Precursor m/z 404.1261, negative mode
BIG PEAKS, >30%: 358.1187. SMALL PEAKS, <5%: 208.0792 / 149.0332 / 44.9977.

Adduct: [M+HCOO]-
Formula: C16H20F3N3OS
Class: Organoheterocyclic compounds > Azoles > Pyrazoles
Smiles: CC(C)CC(C)c1sccc1NC(=O)c1cn(C)nc1C(F)(F)F
Name: Penthiopyrad
Instrument: Orbitrap ID-X
Collision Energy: 20% (normalized)
